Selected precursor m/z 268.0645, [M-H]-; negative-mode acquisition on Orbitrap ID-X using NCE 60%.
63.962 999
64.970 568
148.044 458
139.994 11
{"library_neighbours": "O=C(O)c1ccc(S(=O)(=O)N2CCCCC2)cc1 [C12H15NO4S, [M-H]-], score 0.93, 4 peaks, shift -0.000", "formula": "C12H15NO4S", "rdbe": "6", "smiles": "O=C(O)c1cccc(S(=O)(=O)N2CCCCC2)c1"}
